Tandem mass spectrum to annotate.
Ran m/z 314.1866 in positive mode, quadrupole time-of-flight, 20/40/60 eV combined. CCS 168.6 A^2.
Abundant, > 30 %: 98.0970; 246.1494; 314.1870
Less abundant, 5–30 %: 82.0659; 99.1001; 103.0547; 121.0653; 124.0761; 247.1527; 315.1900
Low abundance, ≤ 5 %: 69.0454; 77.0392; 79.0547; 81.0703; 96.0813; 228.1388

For [M+H]+ the neutral molecule weighs 314.1866 - 1.0073 = 313.1793.
Taking C18H23N3O2 from the 26 candidates at 10 ppm (+0.9 ppm error, RDBE 9).
So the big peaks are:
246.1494 C15H20NO2+, loss of C3H4N2
121.0653 C8H9O+, loss of C10H15N3O
103.0547 C8H7+, loss of C10H17N3O2
98.0970 C6H12N+, loss of C12H12N2O2
82.0659 C5H8N+, loss of C13H16N2O2
Substructure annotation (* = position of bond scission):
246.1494 *C1CN(C(=O)C(O)Cc2ccccc2)CCC1C
121.0653 *C(O)Cc1ccccc1
103.0547 *C(*)Cc1ccccc1
98.0970 *C1CN(*)CCC1C
Which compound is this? (2S)-2-hydroxy-1-[3-(1H-imidazol-1-yl)-4-methylpiperidin-1-yl]-3-phenylpropan-1-one, C18H23N3O2, SMILES CC1CCN(C(=O)C(O)Cc2ccccc2)CC1n1ccnc1.
